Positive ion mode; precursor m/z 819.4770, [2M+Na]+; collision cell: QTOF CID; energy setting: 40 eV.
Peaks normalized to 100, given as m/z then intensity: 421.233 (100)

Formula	C21H30N6O2
